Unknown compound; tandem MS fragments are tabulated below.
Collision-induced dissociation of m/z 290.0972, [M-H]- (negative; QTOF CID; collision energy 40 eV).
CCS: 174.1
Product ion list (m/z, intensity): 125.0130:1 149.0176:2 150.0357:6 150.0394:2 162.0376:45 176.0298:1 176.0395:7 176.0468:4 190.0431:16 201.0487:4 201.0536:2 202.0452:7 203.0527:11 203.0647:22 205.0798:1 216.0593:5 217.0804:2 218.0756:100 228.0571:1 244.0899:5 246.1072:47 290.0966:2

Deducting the [M-H]- adduct from the precursor gives 290.0972 + 1.0073 = 291.1045 Da.
formula_candidates=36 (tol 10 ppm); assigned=C14H17N3O2S; error=+1.1 ppm; rdbe=8
My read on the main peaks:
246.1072 C13H16N3S-, loss of carbon dioxide (CO2)
244.0899 C13H14N3S-, loss of formic acid (or H2O + CO) (CH2O2)
218.0756 C11H12N3S-, loss of C3H4O2
216.0593 C11H10N3S-, loss of C3H6O2
203.0647 C11H11N2S-, loss of C3H5NO2
202.0452 C10H8N3S-, loss of C4H8O2
190.0431 C9H8N3S-, loss of C5H8O2
Which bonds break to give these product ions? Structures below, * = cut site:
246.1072 *C(C)Nc1nc(C)nc2sc3c(c12)CCCC3
244.0899 *C(C)Nc1nc(C)nc2sc3c(c12)CCCC3
218.0756 *Nc1nc(C)nc2sc3c(c12)CCCC3
216.0593 *Nc1nc(C)nc2sc3c(c12)CCCC3
The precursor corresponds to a C14H17N3O2S species with structure Cc1nc(NC(C)C(=O)O)c2c3c(sc2n1)CCCC3.
